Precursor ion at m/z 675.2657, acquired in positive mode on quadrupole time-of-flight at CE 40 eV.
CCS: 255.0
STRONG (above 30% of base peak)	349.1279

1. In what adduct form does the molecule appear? [2M+Na]+
2. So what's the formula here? C17H18N4O3
3. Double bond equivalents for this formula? 11
